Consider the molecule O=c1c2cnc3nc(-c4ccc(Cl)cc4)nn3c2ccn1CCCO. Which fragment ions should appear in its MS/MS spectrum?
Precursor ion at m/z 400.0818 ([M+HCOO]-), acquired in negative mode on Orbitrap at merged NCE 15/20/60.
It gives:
354.074|100,298.048|82,44.998|60,41.998|25 CNO-,229.028|10,255.044|4,
296.034|3 C14H7ClN5O-
